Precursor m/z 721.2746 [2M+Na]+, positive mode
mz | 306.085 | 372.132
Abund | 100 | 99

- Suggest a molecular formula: C20H19N3O3
- Assign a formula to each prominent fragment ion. 372.132 C20H19N3NaO3+, 306.085 C15H13N3NaO3+
- What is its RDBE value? 13
- Output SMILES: Cc1cc2cc(NC(=O)CN3C(=O)C4C5C=CC(C5)C4C3=O)ccc2[nH]1
- MS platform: Bruker timsTOF Pro 2
- Collision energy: 40 eV
- Collision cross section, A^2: 258.2
